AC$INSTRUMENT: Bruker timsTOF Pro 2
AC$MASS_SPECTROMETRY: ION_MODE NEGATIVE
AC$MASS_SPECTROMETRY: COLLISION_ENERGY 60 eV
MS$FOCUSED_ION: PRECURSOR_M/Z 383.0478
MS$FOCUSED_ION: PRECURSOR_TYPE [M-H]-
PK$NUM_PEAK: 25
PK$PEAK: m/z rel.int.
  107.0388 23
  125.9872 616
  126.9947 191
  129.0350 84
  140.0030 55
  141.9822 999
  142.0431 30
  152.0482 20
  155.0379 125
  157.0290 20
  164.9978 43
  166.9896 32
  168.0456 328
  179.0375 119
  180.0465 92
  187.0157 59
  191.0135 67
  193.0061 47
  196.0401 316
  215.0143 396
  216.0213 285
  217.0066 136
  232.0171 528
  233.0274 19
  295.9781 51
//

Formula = C16H17ClN2O5S
Smiles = CCNC(=O)COc1cccc(NS(=O)(=O)c2cccc(Cl)c2O)c1
